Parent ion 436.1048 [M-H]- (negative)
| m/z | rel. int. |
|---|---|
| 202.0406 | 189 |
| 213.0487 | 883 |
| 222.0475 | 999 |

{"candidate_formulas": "C22H17F2N5OS (-0.3 ppm), C15H30Cl2NO7P (-3.7 ppm), C12H27N3O10S2 (-3.9 ppm), C21H22ClF2N3OS (-4.4 ppm); 122 CHNOPSFCl formulas within 5 ppm", "formula": "C22H17F2N5OS", "class": "Benzenoids > Benzene and substituted derivatives > Phenylpropanes", "groups": "alcohol; nitrile; benzene ring; thiazole; aryl fluoride", "smiles": "CC(c1nc(-c2ccc(C#N)cc2)cs1)C(O)(Cn1cncn1)c1cc(F)ccc1F", "name": "Isavuconazole", "instrument": "Orbitrap ID-X", "collision_energy": "NCE 30%"}
